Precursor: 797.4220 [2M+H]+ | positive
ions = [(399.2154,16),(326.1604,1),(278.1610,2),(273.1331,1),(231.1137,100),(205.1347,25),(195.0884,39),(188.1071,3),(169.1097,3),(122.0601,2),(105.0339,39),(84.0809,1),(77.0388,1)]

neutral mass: 398.2066
formula: C20H26N6O3
groups: amide, urea, benzene ring, piperidine, pyrazole
smiles: CN(C)C(=O)Cn1cc(NC(=O)N2CCC(NC(=O)c3ccccc3)CC2)cn1
instrument: Bruker timsTOF Pro 2
collision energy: 60 eV
ccs: 282.8
